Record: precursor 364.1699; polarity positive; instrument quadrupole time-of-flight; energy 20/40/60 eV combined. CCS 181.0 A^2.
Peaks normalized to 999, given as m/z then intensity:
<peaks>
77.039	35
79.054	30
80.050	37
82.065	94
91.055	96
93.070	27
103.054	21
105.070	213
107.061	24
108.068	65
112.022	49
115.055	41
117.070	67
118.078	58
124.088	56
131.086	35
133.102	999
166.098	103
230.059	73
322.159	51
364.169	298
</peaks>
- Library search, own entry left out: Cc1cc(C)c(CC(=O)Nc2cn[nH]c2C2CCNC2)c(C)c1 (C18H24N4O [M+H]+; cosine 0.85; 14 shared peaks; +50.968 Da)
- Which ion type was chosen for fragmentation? [M+H]+
- Proposed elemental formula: C18H25N3O3S
- Give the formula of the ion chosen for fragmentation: C18H26N3O3S+
- Which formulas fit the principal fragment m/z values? 230.059 C8H12N3O3S+; 166.098 C8H12N3O+; 133.102 C10H13+; 117.070 C9H9+; 82.065 C5H8N+
- Substructures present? sulfonamide; benzene ring; piperidine
- Top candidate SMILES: Cc1nc(C2CCN(S(=O)(=O)c3c(C)c(C)cc(C)c3C)CC2)no1
